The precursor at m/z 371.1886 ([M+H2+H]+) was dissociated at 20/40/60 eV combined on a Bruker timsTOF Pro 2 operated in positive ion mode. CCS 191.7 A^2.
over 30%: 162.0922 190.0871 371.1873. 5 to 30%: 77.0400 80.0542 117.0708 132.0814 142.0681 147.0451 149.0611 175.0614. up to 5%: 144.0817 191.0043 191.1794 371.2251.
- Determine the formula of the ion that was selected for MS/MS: C20H24FN4O2+
- What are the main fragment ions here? 190.0871 C11H12NO2+; 147.0451 C9H7O2+
- Interpret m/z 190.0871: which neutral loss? C9H12FN3
- Suggest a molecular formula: C20H21FN4O2
- Any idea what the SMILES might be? CN1CC(C(=O)N2CCN(c3cncc(F)c3)CC2)c2ccccc2C1=O
